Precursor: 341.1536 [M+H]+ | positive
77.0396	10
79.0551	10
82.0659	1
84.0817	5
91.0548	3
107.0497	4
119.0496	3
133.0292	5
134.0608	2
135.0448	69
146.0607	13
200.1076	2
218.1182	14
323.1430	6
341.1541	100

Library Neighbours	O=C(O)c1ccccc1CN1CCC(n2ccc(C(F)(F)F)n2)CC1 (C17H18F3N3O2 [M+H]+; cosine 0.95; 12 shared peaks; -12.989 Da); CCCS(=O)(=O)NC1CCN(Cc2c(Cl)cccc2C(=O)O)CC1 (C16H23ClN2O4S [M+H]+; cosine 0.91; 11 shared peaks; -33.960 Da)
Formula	C16H24N2O4S
Fragments	218.1182 C13H16NO2+, 146.0607 C9H8NO+, 135.0448 C8H7O2+, 79.0551 C6H7+, 77.0396 C6H5+
Diagnostic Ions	91.0548 = benzyl/tropylium, 84.0817 = tetrahydropyridinium (piperidine type), 77.0396 = phenyl
Smiles	CCCS(=O)(=O)NC1CCN(Cc2ccccc2C(=O)O)CC1
Instrument	Bruker timsTOF Pro 2
Collision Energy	stepped 20/40/60 eV
Ccs	181.0
